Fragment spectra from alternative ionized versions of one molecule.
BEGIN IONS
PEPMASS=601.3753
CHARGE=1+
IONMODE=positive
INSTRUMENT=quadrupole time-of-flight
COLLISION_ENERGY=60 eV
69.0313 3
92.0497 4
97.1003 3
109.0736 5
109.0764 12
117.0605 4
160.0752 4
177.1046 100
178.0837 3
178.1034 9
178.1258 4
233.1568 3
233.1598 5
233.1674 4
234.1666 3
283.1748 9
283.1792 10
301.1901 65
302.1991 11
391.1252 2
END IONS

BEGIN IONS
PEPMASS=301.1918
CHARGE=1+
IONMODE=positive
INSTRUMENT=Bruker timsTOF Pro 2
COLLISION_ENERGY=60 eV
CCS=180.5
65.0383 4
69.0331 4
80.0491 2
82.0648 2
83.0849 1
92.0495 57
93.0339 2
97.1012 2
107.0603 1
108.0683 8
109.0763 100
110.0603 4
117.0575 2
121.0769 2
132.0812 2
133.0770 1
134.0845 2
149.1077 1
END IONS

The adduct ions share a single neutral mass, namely 300.1840 from 601.3753 as [2M+H]+, 300.1845 from 301.1918 as [M+H]+.
formula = C18H24N2O2
fragments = from the [2M+H]+ precursor, 233.1674 C14H21N2O+, 177.1046 C10H13N2O+, 109.0764 C6H9N2+, 92.0497 C6H6N+
smiles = O=C(CC1CCCCC1)Nc1cccc(NC(=O)C2CC2)c1
